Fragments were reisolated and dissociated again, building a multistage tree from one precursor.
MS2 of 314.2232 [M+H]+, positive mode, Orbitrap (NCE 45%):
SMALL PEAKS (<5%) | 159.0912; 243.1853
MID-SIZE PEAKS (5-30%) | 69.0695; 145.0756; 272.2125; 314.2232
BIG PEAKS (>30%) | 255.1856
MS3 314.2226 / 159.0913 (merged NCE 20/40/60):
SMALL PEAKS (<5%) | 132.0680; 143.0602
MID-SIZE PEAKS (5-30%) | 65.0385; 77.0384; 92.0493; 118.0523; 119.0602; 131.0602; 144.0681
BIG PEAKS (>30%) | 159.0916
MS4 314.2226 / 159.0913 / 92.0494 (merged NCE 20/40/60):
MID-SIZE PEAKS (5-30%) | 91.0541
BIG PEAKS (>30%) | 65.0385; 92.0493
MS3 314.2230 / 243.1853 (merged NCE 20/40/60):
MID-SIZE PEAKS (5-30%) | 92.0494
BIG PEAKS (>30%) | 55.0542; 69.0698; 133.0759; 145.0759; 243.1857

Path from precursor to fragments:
C19H28N3O+, minus C9H17NO gives C10H11N2+
C19H28N3O+, minus C3H5NO gives C16H23N2+
{"formula": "C19H27N3O", "smiles": "CC(=O)NCCc1nc2ccccc2n1CCC1CCCCC1"}
